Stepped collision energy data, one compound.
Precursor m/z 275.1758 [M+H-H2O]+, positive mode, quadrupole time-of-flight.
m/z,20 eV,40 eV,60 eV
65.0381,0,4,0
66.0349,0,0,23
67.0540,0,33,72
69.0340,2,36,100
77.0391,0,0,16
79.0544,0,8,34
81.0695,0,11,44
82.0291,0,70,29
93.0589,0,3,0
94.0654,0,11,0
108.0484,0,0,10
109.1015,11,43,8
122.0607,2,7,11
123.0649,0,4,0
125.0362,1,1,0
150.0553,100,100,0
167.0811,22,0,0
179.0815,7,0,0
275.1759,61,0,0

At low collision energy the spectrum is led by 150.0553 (C8H8NO2+); at high energy, 69.0340 (C4H5O+) takes over.
FRAGMENTS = 167.0811 C8H11N2O2+, 150.0553 C8H8NO2+, 122.0607 C7H8NO+, 109.1015 C8H13+, 94.0654 C6H8N+, 82.0291 C4H4NO+, 81.0695 C6H9+, 79.0544 C6H7+
FORMULA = C16H24N2O3
SMILES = Cc1noc(C2CC2)c1C(=O)NCC(O)C1CCCCC1
